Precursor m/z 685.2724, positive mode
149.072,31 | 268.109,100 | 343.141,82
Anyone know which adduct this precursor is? [2M+H]+
Formula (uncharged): C17H18N4O4
Give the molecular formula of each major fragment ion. 268.109 C15H14N3O2+, 149.072 C8H9N2O+
Suggested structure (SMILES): C1CCCc2c(C(=O)Nc3ccc(C(=O)NCC(=O)O)cc3)cnn21
Library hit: 2-[(4-{4H,5H,6H,7H-pyrazolo[1,5-a]pyridine-3-amido}phenyl)formamido]acetic acid
Instrument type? Bruker timsTOF Pro 2
Which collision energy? 20/40/60 eV combined
Collision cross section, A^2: 270.3
